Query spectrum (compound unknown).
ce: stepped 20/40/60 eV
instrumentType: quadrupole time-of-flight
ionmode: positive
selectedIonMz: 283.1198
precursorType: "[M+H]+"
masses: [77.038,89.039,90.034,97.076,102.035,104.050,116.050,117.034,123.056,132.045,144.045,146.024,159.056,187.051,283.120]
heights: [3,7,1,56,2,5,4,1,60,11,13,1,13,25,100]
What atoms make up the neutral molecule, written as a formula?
C15H14N4O2
Write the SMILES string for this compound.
Cc1cc(C(=O)Nc2cccc(-c3ncco3)c2)n(C)n1
Structure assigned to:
1,3-dimethyl-N-[3-(1,3-oxazol-2-yl)phenyl]-1H-pyrazole-5-carboxamide
